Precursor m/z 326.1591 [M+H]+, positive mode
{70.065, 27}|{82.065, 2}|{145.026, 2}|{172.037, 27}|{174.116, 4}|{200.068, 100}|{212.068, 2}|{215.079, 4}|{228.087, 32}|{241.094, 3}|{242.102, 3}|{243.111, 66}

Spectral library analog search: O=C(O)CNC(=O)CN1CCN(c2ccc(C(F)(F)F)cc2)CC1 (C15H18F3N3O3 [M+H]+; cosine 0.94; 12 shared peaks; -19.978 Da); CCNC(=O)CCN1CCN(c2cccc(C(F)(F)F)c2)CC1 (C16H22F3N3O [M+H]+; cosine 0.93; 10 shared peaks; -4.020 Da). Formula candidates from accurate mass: C10H24FN7S2 (-0.1 ppm), C15H18F3N5 (+1.2 ppm), C20H23NOS (+5.5 ppm), C9H20F5N5O2 (-5.8 ppm); 30 CHNOPSFCl formulas within 10 ppm. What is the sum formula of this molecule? C15H18F3N5. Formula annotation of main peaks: 243.111 C12H14F3N2+, 228.087 C11H11F3N2+, 200.068 C10H9F3N+. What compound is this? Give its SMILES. Cn1cnnc1CN1CCN(c2ccc(C(F)(F)F)cc2)CC1. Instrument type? Bruker timsTOF Pro 2. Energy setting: 40 eV. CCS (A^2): 170.9.
